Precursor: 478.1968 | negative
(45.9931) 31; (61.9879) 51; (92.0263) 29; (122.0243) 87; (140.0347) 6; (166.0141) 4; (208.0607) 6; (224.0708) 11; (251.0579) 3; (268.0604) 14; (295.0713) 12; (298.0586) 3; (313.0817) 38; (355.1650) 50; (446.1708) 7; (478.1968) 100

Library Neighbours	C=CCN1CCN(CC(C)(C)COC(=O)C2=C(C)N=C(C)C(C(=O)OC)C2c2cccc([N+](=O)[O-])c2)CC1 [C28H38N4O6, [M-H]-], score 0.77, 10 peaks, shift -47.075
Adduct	[M-H]-
Neutral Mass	479.2056
Formula	C26H29N3O6
Precursor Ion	C26H28N3O6-
Class	Organoheterocyclic compounds > Pyridines and derivatives > Hydropyridines
Smiles	COC(=O)C1=C(C)NC(C)=C(C(=O)OCCN(C)Cc2ccccc2)C1c1cccc([N+](=O)[O-])c1
Name	Nicardipine
Instrument	Orbitrap ID-X
Collision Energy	NCE 20%
